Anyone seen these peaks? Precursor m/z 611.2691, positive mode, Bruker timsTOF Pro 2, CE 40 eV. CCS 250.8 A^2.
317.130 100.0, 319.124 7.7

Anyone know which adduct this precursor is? [2M+Na]+. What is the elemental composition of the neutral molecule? C15H22N2O2S.
